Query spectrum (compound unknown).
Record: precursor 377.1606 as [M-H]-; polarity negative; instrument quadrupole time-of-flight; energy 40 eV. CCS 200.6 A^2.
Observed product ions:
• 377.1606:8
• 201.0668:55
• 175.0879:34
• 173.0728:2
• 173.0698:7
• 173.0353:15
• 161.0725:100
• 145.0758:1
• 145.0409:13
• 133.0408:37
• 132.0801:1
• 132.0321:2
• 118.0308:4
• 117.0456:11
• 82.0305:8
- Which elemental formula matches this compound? C21H22N4O3
- Annotated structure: CCn1c(=O)n(CC(=O)Nc2cccc(C3CCC(=O)N3)c2)c2ccccc21
